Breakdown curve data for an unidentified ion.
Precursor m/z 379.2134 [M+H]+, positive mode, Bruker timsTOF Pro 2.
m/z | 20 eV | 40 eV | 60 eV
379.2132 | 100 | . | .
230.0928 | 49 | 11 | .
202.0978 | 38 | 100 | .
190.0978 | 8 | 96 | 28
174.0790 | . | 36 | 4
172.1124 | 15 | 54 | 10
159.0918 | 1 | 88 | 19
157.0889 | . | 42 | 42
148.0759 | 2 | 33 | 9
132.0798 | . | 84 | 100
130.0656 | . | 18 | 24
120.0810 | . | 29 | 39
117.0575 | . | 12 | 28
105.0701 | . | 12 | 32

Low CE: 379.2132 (C22H27N4O2+) most intense. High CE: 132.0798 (C9H10N+) most intense.
What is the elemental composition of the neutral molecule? C22H26N4O2. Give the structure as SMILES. Cc1ccc(C)c(-n2cnc(=O)n2CC(=O)Nc2c(C)cccc2C(C)C)c1.
